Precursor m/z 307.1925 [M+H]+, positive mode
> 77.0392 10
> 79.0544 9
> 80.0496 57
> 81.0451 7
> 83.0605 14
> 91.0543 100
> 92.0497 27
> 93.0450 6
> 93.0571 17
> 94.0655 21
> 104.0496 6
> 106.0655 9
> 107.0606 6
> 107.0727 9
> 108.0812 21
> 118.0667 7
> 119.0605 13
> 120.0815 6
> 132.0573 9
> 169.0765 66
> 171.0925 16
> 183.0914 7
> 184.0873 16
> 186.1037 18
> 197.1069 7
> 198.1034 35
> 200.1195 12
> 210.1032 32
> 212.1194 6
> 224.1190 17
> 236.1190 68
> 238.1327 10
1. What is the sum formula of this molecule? C19H22N4
2. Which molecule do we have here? (1S,4S)-2-(2-benzylpyrimidin-4-yl)-5-cyclopropyl-2,5-diazabicyclo[2.2.1]heptane
3. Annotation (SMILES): c1ccccc1Cc1nccc(N2CC3CC2CN3C2CC2)n1
4. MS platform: Bruker timsTOF Pro 2
5. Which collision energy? 60 eV
6. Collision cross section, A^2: 179.9
